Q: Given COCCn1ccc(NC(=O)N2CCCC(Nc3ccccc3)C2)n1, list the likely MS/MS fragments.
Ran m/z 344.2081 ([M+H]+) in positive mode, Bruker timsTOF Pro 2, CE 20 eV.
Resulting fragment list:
84.0813	195	C5H10N+
136.0512	32	C6H6N3O+
168.0771	999	C7H10N3O2+
177.1389	387	C11H17N2+
344.2082	39	C18H26N5O2+
Collision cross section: 179.3
